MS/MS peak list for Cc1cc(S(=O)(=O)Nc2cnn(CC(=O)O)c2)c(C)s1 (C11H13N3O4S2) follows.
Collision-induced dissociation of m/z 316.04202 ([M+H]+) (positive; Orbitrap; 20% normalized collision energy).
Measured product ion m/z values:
112.05029|6 C4H6N3O+
140.04521|100 C5H6N3O2+
141.05299|4 C5H7N3O2+
174.98830|3 C6H7O2S2+
270.03662|14 C10H12N3O2S2+
316.04202|22 C11H14N3O4S2+
